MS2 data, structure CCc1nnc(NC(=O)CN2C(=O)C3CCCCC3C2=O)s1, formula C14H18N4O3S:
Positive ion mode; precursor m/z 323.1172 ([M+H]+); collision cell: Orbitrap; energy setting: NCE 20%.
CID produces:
m/z 130.0433[999]; 166.0863[508]; 184.0970[129]; 194.0813[97]; 323.1174[594].
